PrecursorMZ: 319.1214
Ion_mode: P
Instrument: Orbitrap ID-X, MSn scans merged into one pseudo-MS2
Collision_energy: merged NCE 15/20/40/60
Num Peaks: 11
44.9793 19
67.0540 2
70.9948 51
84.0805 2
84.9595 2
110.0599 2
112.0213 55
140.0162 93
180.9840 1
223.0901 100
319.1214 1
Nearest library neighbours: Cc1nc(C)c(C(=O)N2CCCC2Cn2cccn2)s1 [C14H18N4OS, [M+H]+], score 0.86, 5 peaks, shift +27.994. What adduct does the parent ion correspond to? [M+H]+. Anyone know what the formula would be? C15H18N4O2S. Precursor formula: C15H19N4O2S+. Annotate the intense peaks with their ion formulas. 223.0901 C11H15N2OS+; 140.0162 C6H6NOS+; 112.0213 C5H6NS+. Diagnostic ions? 84.0805 = tetrahydropyridinium (piperidine type). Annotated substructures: amide, piperidine, thiazole. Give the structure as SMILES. Cc1nc(C)c(C(=O)N2CCCC(Oc3cccnn3)C2)s1.
